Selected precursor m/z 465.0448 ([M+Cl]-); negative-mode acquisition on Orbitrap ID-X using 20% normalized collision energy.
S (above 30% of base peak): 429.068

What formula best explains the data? C21H19ClN2O4S. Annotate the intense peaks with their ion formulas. 429.068 C21H18ClN2O4S-. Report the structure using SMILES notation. COc1ccc(NC(=O)c2ccc(Cl)c(S(=O)(=O)Nc3cccc(C)c3)c2)cc1.
